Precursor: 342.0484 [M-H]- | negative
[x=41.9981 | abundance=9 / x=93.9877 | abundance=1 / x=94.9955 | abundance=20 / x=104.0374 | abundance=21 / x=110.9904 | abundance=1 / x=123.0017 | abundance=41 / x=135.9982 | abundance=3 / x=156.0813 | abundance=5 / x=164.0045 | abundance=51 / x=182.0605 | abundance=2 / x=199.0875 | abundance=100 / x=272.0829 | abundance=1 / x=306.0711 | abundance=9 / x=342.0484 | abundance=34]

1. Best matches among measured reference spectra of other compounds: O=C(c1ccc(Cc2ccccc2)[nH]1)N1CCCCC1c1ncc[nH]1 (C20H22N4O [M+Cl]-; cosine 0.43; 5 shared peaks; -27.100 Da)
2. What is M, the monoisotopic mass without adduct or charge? 343.0546
3. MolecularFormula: C17H14ClN3OS
4. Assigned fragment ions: 199.0875 C12H11N2O-; 123.0017 C5H3N2S-; 94.9955 C5H3S-
5. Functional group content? amide, aniline nitrogen, benzene ring, thiophene, aryl chloride
6. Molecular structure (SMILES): O=C(CNc1cccc2ccccc12)NN=Cc1ccc(Cl)s1
7. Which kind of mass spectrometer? Orbitrap ID-X
8. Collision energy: stepped or merged NCE 20/30/60
